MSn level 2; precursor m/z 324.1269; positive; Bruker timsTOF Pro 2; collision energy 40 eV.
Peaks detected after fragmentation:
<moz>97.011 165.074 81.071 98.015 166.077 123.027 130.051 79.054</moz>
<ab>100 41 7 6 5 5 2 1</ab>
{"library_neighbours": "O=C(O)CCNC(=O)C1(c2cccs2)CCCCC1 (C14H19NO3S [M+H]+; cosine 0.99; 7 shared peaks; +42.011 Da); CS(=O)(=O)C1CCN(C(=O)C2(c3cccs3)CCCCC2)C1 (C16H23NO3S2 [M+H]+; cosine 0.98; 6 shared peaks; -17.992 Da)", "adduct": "[M+H]+", "candidate_formulas": "C16H21NO4S (+1.5 ppm), C13H22FNO5S (-2.0 ppm), C14H24ClFNO2P (-6.5 ppm), C9H21F3N3O4P (-7.9 ppm), C13H23Cl2N3O2 (+8.9 ppm); 45 CHNOPSFCl formulas within 10 ppm", "formula": "C16H21NO4S", "fragments": "165.074 C10H13S+, 97.011 C5H5S+, 81.071 C6H9+", "rdbe": "7", "groups": "carboxylic acid, amide, morpholine, thiophene", "smiles": "O1CCN(C(=O)C2(c3cccs3)CCCCC2)CC1C(=O)O"}
